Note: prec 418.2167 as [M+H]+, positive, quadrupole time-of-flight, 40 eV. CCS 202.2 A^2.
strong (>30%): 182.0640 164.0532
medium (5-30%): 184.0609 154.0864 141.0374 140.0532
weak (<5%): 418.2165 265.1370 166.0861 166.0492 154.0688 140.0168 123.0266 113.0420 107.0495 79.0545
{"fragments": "182.0640 C9H12NOS+; 164.0532 C9H10NS+; 154.0864 C8H12NO2+; 140.0532 C7H10NS+; 123.0266 C7H7S+", "formula": "C22H31N3O3S", "smiles": "COc1cc(NC2CCN(C(=O)c3sc(C)nc3CC(C)C)CC2)cc(OC)c1"}
